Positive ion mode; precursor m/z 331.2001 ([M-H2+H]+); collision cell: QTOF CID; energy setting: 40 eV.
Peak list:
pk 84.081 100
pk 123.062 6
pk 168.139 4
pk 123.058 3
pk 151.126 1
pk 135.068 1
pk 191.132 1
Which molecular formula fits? C19H28N2O3. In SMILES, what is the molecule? COc1ccc(C)cc1NC(=O)C1CCCN1CCC1CCCO1. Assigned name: N-(2-methoxy-5-methylphenyl)-1-[2-(oxolan-2-yl)ethyl]pyrrolidine-2-carboxamide.
